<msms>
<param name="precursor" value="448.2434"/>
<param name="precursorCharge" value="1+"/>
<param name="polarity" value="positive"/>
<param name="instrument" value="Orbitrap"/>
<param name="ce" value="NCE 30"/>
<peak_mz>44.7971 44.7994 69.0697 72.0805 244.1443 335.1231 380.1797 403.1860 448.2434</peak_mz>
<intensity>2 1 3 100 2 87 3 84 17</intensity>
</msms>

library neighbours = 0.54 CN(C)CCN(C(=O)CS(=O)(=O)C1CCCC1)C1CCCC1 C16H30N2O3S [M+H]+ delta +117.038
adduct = [M+H]+
neutral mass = 447.2358
formula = C22H28F3N7
fragments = 403.1860 C20H22F3N6+, 335.1231 C15H14F3N6+, 72.0805 C4H10N+
smiles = c1(NCCN(C)C)nc(NCc2cccc(C(F)(F)F)c2)c2ncn(C(C)C3CC3)c2n1
